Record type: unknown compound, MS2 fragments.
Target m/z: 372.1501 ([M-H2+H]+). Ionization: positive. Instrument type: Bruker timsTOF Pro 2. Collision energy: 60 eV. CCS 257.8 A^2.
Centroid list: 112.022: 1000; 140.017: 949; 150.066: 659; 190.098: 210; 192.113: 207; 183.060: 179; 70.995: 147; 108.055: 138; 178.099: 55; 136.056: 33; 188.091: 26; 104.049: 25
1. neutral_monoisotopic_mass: 373.1572
2. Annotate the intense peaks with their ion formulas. 192.113 C10H14N3O+; 150.066 C7H8N3O+; 140.017 C6H6NOS+; 112.022 C5H6NS+; 108.055 C5H6N3+
3. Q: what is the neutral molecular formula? C18H23N5O2S
4. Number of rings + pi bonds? 10
5. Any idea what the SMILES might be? Cc1nc(C)c(C(=O)N2CCOC(c3ccnc(N4CCCC4)n3)C2)s1
